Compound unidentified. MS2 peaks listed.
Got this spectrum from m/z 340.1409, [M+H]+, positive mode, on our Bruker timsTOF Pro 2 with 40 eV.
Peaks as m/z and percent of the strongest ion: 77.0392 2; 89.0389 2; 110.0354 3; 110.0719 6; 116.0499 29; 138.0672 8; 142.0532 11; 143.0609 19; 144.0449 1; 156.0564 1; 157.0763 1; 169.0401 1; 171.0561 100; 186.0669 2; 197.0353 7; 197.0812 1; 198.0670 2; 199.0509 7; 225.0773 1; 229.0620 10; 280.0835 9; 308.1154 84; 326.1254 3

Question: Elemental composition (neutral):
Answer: C17H17N5O3
Question: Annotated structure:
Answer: CCn1cc(NC(=O)c2cc(C(=O)OC)nn2-c2ccccc2)cn1
